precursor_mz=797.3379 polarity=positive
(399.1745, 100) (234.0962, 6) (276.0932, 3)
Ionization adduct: [2M+H]+. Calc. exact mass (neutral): 398.1667. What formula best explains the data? C20H20F2N6O. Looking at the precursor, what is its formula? C40H41F4N12O2+. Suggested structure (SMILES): n1(C2CCC2)cc(C(=O)NC2CCc3nc(-c4ccc(F)cc4F)cn3C2)nn1. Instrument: Bruker timsTOF Pro 2. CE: 20/40/60 eV combined. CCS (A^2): 279.4.
